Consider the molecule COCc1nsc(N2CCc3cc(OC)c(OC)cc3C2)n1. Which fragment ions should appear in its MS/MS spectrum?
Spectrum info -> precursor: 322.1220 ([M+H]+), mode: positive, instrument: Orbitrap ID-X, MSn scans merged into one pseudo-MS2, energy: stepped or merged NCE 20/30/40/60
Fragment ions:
191.0938 | 100 (C11H13NO2+) / 322.1221 | 63 (C15H20N3O3S+) / 176.0704 | 52 (C10H10NO2+) / 190.0860 | 31 (C11H12NO2+) / 192.1017 | 30 (C11H14NO2+) / 250.0770 | 26 / 146.0598 | 17 (C9H8NO+) / 91.0541 | 13 (C7H7+)
